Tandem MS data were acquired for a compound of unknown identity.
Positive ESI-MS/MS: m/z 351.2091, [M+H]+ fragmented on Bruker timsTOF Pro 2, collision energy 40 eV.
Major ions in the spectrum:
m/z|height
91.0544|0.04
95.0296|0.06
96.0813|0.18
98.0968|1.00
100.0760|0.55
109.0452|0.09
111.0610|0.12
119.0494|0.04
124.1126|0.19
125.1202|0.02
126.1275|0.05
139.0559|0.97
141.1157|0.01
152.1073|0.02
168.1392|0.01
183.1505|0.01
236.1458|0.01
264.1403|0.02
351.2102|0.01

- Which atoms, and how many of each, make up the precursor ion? C19H28FN2O3+
- Which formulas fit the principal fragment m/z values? 139.0559 C8H8FO+; 100.0760 C5H10NO+; 98.0968 C6H12N+
- Looking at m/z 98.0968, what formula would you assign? C6H12N+
- Which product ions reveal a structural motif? 109.0452 = fluorobenzyl; 100.0760 = methylene-morpholinium
- Which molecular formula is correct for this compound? C19H27FN2O3
- Groups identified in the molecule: amide, tertiary amine, benzene ring, piperidine, morpholine, aryl fluoride
- What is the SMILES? CC(Oc1cccc(F)c1)C(=O)N1CCC(CN2CCOCC2)CC1
- Library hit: 2-(3-fluorophenoxy)-1-{4-[(morpholin-4-yl)methyl]piperidin-1-yl}propan-1-one
